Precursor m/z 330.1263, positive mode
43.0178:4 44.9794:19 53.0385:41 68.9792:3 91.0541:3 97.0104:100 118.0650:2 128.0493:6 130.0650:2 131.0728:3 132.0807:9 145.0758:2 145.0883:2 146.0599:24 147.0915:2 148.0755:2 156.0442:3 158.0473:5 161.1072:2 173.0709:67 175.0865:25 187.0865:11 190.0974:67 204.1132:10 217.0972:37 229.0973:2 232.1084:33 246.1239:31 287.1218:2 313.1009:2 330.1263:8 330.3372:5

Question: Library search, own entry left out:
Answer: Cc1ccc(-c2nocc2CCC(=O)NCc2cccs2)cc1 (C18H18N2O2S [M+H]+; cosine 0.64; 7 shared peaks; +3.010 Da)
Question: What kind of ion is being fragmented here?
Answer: [M+H]+
Question: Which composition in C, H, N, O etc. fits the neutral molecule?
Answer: C17H19N3O2S
Question: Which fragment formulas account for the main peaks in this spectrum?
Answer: 246.1239 C13H16N3O2+; 232.1084 C12H14N3O2+; 217.0972 C12H13N2O2+; 190.0974 C10H12N3O+; 175.0865 C10H11N2O+; 173.0709 C10H9N2O+; 146.0599 C9H8NO+; 97.0104 C5H5S+
Question: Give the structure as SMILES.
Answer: CC(=O)N1CCc2ccc(NC(=O)NCc3cccs3)cc2C1
Question: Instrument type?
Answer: Orbitrap ID-X, MSn scans merged into one pseudo-MS2
Question: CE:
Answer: stepped or merged NCE 15/20/40/60
